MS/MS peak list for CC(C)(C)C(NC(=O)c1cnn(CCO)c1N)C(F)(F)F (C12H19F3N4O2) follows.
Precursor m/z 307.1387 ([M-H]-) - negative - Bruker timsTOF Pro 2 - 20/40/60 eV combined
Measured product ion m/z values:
68.996 (0.08) <CF3->
120.021 (0.07) <C5H2N3O->
121.052 (0.03) <C5H5N4->
161.046 (0.03) <C7H5N4O->
176.083 (0.03) <C9H10N3O->
194.109 (0.04)
207.125 (0.05) <C10H15N4O->
217.110 (0.06)
219.125 (0.10) <C11H15N4O->
229.109 (0.03)
237.116 (0.07) <C11H14FN4O->
237.135 (0.07) <C11H17N4O2->
247.120 (0.09) <C12H15N4O2->
249.116 (0.16) <C12H14FN4O->
263.113 (0.04) <C10H14F3N4O->
267.127 (0.57) <C12H16FN4O2->
277.128 (0.03) <C11H16F3N4O->
287.133 (0.14) <C12H17F2N4O2->
289.128 (0.25) <C12H16F3N4O->
307.139 (1.00) <C12H18F3N4O2->
CCS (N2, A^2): 167.2
